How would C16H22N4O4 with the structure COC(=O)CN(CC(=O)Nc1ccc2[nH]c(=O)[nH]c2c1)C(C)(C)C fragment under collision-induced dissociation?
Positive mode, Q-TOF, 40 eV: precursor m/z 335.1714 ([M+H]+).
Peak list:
82.0648 / 0.04 = C5H8N+
102.0542 / 0.22 = C4H8NO2+
110.0944 / 0.05
129.0995 / 0.06
139.0859 / 0.13 = C7H11N2O+
150.0655 / 0.41 = C7H8N3O+
150.0696 / 0.06
153.1024 / 1.00 = C8H13N2O+
154.0705 / 0.14
162.0574 / 0.06
162.0612 / 0.07
162.0681 / 0.14 = C8H8N3O+
167.1197 / 0.10
196.1443 / 0.43
219.0892 / 0.11 = C10H11N4O2+
254.1279 / 0.05
